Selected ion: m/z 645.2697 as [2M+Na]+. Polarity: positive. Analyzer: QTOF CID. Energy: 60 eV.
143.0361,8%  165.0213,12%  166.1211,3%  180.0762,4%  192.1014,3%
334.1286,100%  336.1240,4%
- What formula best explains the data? C15H22ClN3O2
- Major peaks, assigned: 334.1286 C15H22ClN3NaO2+; 143.0361 C6H8ClN2+
- Rings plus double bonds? 6
- SMILES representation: O=C(NCCCC1CCCCO1)NCc1ccc(Cl)cn1
